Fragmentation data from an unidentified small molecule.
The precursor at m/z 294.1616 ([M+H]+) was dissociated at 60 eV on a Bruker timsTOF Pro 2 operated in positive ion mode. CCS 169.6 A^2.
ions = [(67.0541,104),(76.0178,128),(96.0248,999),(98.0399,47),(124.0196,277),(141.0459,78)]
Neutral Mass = 293.1540
Precursor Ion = C15H21FN3O2+
Fragments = 141.0459 C6H6FN2O+; 124.0196 C6H3FNO+; 98.0399 C5H5FN+; 96.0248 C5H3FN+; 76.0178 C5H2N+; 67.0541 C5H7+
Formula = C15H20FN3O2
Rdbe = 7
Groups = amide; alcohol; tertiary amine; pyridine; pyrrolidine; aryl fluoride
Smiles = O=C(NC1CCCC1N1CCC(O)C1)c1cncc(F)c1
Name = 5-fluoro-N-[(1R,2S)-2-(3-hydroxypyrrolidin-1-yl)cyclopentyl]pyridine-3-carboxamide
